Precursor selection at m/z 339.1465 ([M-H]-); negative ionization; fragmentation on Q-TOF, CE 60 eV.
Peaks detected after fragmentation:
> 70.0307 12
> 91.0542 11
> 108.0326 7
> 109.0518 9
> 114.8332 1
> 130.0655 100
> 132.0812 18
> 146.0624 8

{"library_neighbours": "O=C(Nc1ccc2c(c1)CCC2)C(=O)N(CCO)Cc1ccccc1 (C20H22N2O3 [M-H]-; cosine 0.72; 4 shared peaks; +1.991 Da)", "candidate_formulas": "C18H20N4O3 (+0.7 ppm), C10H21F5N4O3 (+1.2 ppm), C15H21FN4O4 (-2.7 ppm), C16H27F3S2 (+9.3 ppm); 51 CHNOPSFCl formulas within 10 ppm", "formula": "C18H20N4O3", "fragments": "146.0624 C9H8NO-; 132.0812 C9H10N-; 130.0655 C9H8N-; 108.0326 C5H4N2O-; 91.0542 C7H7-; 70.0307 C3H4NO-", "smiles": "CCOc1ncccc1NC(=O)N1CC(=O)NCC1c1ccccc1"}
